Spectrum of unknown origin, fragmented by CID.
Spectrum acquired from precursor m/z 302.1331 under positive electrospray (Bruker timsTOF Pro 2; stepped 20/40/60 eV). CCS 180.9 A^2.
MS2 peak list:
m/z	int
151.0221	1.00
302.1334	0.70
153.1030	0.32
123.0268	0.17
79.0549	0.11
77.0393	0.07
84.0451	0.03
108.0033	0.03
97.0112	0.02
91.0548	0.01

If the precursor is [M+H]+, then M = 302.1331 - 1.0073 = 301.1258 Da.
formula_candidates=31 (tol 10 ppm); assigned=C16H19N3OS; error=+3.1 ppm; rdbe=9
Assigned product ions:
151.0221 C8H7OS+, loss of C8H13N3
123.0268 C7H7S+, loss of C9H13N3O
79.0549 C6H7+, loss of C10H13N3OS
77.0393 C6H5+, loss of C10H15N3OS; phenyl
Explained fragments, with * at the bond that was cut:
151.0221 *C(=O)c1ccc(SC)cc1
123.0268 *c1ccc(SC)cc1
79.0549 *c1ccc(*)cc1
77.0393 *c1ccc(*)cc1
In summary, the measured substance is CSc1ccc(C(=O)Nc2cc(C)nc(C(C)C)n2)cc1, of composition C16H19N3OS.
